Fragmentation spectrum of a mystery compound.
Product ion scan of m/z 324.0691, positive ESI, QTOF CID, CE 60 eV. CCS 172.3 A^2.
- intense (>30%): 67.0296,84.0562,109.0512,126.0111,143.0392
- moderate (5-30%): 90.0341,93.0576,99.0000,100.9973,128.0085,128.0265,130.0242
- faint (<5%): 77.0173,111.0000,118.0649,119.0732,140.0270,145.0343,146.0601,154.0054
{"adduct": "[M+H]+", "formula": "C13H14ClN5OS", "smiles": "Nc1cc(N)nc(SCCC(=O)Nc2ccccc2Cl)n1"}
